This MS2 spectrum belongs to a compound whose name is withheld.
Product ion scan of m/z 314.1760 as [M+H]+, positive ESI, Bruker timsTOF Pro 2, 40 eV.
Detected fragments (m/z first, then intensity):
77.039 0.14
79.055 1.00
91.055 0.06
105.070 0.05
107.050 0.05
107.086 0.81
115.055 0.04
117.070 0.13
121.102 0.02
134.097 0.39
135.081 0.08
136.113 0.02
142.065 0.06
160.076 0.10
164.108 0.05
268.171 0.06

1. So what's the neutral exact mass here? 313.1678
2. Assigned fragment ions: 268.171 C18H22NO+; 160.076 C10H10NO+; 135.081 C9H11O+; 134.097 C9H12N+; 117.070 C9H9+; 107.086 C8H11+; 79.055 C6H7+; 77.039 C6H5+
3. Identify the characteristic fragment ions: 77.039 = phenyl
4. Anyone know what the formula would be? C19H23NO3
5. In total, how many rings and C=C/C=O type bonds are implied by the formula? 9
6. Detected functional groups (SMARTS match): carboxylic acid; amide; benzene ring
7. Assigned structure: c1ccccc1C(C)(CNC(=O)C1CC2C=CC1CC2)C(=O)O
